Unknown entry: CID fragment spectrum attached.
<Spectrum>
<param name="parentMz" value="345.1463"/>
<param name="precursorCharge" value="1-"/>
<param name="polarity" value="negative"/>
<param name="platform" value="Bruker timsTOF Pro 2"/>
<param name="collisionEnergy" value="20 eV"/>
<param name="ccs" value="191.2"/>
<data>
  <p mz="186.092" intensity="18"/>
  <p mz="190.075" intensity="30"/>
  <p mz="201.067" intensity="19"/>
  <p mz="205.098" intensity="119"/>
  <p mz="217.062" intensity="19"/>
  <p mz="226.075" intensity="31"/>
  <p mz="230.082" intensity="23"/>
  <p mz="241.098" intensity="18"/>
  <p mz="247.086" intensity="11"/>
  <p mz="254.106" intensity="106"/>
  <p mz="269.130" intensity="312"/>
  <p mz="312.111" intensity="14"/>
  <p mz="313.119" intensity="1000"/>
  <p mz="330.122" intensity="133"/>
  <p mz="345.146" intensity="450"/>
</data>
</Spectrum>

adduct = [M-H]-
formula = C18H22N2O5
smiles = COC(=O)C1CC(C(=O)Nc2ccc(OC)cc2C(=O)NC2CC2)C1
name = methyl 3-{[2-(cyclopropylcarbamoyl)-4-methoxyphenyl]carbamoyl}cyclobutane-1-carboxylate
